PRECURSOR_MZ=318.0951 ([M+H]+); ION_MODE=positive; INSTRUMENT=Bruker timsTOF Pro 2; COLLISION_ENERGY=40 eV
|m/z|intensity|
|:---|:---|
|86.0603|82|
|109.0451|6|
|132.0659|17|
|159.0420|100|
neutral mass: 317.0875
fragments: 159.0420 C8H6F3+, 132.0659 C5H10NO3+, 109.0451 C7H6F+, 86.0603 C4H8NO+
formula: C14H14F3NO4
rdbe: 7
smiles: O=C(O)C1COCCN1C(=O)Cc1ccc(C(F)(F)F)cc1
